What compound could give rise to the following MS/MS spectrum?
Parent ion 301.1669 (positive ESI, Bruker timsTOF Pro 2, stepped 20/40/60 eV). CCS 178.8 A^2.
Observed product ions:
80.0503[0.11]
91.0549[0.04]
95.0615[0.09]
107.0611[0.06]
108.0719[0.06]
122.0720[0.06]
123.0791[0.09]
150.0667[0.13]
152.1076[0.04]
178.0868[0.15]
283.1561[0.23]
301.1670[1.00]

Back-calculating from [M+H]+, 301.1669 - 1.0073 yields a neutral mass of 300.1596 Da.
24 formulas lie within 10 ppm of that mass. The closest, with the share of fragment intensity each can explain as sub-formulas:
C13H21FN4O3 -0.5 ppm, 95%
C16H20N4O2 +3.3 ppm, 95%
C13H24N4O2S -7.9 ppm, 78%
C9H17FN10O +8.5 ppm, 95%
Result: C16H20N4O2 (+3.3 ppm, RDBE 9). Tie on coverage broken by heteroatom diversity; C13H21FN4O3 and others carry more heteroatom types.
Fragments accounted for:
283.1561 C16H19N4O+, loss of water (H2O)
178.0868 C10H12NO2+, loss of C6H9N3
150.0667 C7H8N3O+, loss of C9H13NO
95.0615 C5H7N2+, loss of C11H14N2O2
80.0503 C5H6N+, loss of C11H15N3O2
Rough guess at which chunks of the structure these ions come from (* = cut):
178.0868 *C(=O)c1noc2c1CC(C)(C)CC2
150.0667 *C(=O)NCc1cc(C)ncn1
95.0615 *c1cc(C)ncn1
Formula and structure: C16H20N4O2; Cc1cc(CNC(=O)c2noc3c2CC(C)(C)CC3)ncn1
